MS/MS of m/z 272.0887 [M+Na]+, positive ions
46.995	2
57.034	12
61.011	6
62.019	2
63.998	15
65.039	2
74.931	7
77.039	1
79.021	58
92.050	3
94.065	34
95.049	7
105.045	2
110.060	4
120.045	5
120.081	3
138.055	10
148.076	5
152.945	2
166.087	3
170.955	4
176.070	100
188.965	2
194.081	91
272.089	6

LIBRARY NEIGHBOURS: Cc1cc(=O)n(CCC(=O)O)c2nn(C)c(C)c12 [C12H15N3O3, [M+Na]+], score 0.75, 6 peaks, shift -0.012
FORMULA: C13H15NO4
SMILES: c1cc(OC)c(N2CC(C(=O)O)CC2=O)cc1C
INSTRUMENT: Orbitrap ID-X
COLLISION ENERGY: stepped or merged NCE 20/30/60
